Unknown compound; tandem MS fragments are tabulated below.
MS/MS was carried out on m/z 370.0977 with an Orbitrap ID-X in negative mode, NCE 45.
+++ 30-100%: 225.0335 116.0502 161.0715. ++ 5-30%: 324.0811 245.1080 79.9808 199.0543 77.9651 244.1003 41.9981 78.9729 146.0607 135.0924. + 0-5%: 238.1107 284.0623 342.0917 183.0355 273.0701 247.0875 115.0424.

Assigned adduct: [M-H]-. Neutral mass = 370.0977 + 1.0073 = 371.1050 Da.
Only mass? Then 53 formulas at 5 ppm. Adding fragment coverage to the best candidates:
C17H17N5O3S -0.6 ppm, 100%
C11H16F3N5O6 -0.8 ppm, 83%
C9H19ClFN9O2S -1.4 ppm, 91%
C25H13N3O -2.4 ppm, 81%
C10H23ClN7O2PS -2.8 ppm, 100%
Tied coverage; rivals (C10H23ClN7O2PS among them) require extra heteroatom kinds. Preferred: C17H17N5O3S, -0.6 ppm, RDBE 12.
Given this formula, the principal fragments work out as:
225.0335 C9H9N2O3S-, loss of C8H7N3
199.0543 C8H11N2O2S-, loss of C9H5N3O
116.0502 C8H6N-, loss of C9H10N4O3S
79.9808 H2NO2S-, loss of C17H14N4O
78.9729 HNO2S-, loss of C17H15N4O
77.9651 NO2S-, loss of C17H16N4O
41.9981 CNO-, loss of C16H16N4O2S; cyanate
For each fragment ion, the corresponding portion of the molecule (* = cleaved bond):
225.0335 *C(=O)Nc1cc(S(N)(=O)=O)cc(C)c1C
199.0543 *Nc1cc(S(N)(=O)=O)cc(C)c1C
116.0502 *Nc1cc(*)cc(C)c1C
79.9808 *S(N)(=O)=O
The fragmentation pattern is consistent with Cc1cc(S(N)(=O)=O)cc(NC(=O)c2cccc(-n3ccnn3)c2)c1C, formula C17H17N5O3S.
